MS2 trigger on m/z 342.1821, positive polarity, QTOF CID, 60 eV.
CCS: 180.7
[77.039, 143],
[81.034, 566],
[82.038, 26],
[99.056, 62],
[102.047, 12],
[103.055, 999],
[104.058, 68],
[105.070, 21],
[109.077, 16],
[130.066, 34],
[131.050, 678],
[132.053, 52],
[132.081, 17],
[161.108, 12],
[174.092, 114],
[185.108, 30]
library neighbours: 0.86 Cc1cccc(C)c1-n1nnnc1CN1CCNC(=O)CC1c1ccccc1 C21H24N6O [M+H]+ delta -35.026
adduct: [M+H]+
formula: C19H23N3O3
diagnostic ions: 77.039 = phenyl
smiles: CN(Cc1ccco1)C(=O)CN1CCNC(=O)CC1c1ccccc1
